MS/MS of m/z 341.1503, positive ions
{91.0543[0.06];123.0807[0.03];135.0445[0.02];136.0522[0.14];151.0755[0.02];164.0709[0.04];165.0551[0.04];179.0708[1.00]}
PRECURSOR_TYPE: [M+H]+. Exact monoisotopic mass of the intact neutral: 340.1423. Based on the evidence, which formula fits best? C19H20N2O4. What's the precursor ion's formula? C19H21N2O4+. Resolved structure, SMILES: COc1ccc(C(=O)Nc2ccc3c(c2)CCNC3=O)c(C)c1OC. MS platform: Bruker timsTOF Pro 2. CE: 40 eV. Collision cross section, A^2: 190.8.
